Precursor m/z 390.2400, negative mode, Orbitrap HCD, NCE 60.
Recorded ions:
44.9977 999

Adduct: [M+HCOO]-
Candidate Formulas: C20H31N3O2 (+0.5 ppm), C18H36NO3P (-4.3 ppm), C19H36ClNO2 (-4.8 ppm); 9 CHNOPSFCl formulas within 5 ppm
Formula: C20H31N3O2
Smiles: O1CCCC(NC(=O)NC2CC(C)(C)NC(C)(C)C2)c2ccccc21
